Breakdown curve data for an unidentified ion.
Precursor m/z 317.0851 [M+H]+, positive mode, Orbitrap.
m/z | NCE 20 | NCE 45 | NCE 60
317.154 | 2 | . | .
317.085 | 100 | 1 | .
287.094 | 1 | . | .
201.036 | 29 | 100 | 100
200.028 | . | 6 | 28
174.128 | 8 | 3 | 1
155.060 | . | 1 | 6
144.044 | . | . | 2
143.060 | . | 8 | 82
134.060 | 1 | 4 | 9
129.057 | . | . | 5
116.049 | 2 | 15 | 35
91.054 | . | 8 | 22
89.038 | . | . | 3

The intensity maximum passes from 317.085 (C18H13N4S+) at low energy to 201.036 (C10H7N3S+) at high energy.
Q: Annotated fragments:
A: 201.036 C10H7N3S+, 200.028 C10H6N3S+, 116.049 C8H6N+, 91.054 C7H7+
Q: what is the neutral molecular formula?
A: C18H12N4S
Q: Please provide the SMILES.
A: N#Cc1ccccc1CSc1nnc2ccc3ccccc3n12
Q: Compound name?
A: 2-[([1,2,4]triazolo[4,3-a]quinolin-1-ylsulfanyl)methyl]benzonitrile
